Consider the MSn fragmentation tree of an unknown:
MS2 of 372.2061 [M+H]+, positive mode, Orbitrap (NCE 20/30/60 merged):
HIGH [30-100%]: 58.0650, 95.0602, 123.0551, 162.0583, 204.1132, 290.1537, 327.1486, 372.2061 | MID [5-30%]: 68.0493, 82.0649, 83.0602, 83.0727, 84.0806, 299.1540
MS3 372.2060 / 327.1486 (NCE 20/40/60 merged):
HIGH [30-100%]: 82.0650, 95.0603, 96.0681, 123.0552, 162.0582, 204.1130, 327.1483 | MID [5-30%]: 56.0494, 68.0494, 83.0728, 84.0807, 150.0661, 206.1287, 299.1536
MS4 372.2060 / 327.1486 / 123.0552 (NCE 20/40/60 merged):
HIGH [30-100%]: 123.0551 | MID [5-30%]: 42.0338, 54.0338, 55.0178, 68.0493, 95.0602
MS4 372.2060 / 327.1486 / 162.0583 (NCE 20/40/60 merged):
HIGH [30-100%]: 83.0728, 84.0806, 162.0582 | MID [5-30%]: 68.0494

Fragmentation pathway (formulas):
C16H30N5O3S+, minus C2H7N gives C14H23N4O3S+, minus C8H16N2O2S gives C6H7N2O+
C16H30N5O3S+, minus C2H7N gives C14H23N4O3S+, minus C8H11N3O gives C6H12NO2S+
Q: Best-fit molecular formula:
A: C16H29N5O3S
Q: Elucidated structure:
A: CS(=O)(=O)N(CC)C1CCN(C(=O)C(c2cncn2C)N(C)C)CC1
